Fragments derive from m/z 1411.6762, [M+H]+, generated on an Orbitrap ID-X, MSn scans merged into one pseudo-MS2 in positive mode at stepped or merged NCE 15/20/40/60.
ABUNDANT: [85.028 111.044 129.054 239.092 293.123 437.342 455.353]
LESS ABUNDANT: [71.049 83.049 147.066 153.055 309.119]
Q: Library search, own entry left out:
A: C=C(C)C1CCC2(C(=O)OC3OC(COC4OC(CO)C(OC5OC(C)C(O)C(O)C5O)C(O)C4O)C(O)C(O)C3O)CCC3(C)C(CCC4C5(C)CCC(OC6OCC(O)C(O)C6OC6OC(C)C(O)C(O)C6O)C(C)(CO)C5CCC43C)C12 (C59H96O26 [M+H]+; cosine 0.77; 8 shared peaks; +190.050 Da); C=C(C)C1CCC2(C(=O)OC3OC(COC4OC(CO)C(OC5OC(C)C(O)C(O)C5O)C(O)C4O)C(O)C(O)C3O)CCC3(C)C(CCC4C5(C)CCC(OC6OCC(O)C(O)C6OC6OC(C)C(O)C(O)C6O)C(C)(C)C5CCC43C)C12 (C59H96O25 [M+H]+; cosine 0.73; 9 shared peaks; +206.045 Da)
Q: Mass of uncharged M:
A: 1410.6667
Q: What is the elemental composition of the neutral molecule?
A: C66H106O32
Q: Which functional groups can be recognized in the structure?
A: carboxylic acid; ester; alcohol; glycoside
Q: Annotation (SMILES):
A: CC1OC(OC2C(C)OC(OC3C(OC(=O)C45CCC(C)(C)CC4C4=CCC6C7(C)CCC(OC8OC(C(=O)O)C(O)C(O)C8OC8OC(CO)C(O)C(OC9OC(C)C(O)C(O)C9O)C8O)C(C)(CO)C7CCC6(C)C4(C)CC5)OC(CO)C(O)C3O)C(O)C2O)C(O)C(O)C1O
